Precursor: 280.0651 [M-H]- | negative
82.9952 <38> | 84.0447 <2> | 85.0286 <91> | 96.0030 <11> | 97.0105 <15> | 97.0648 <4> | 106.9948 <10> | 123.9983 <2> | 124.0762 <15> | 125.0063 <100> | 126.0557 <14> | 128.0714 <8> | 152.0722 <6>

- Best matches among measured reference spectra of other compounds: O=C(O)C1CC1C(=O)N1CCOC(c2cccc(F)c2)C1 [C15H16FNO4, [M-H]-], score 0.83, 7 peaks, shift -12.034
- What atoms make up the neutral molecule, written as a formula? C13H15NO4S
- Which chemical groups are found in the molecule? carboxylic acid, amide, morpholine, thiophene
- SMILES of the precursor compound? c1csc(C2CN(C(=O)C3(C(=O)O)CC3)CCO2)c1
- MS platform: Bruker timsTOF Pro 2
- CE: 40 eV
- CCS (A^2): 232.6
